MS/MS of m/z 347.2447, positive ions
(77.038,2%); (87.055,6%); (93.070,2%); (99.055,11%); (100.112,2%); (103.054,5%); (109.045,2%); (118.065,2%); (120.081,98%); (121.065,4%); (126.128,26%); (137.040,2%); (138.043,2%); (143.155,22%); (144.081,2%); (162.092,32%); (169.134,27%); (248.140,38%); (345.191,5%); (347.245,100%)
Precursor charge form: [M+H]+. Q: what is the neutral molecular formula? C19H30N4O2. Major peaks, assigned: 248.140 C13H18N3O2+; 169.134 C9H17N2O+; 162.092 C10H12NO+; 126.128 C8H16N+; 120.081 C8H10N+. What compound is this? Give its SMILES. CC(=O)Nc1ccc(CCNC(=O)NCCN2CCCCC2C)cc1. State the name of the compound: N-{4-[2-({[2-(2-methylpiperidin-1-yl)ethyl]carbamoyl}amino)ethyl]phenyl}acetamide. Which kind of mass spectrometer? Bruker timsTOF Pro 2. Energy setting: 20/40/60 eV combined. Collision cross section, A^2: 178.4.
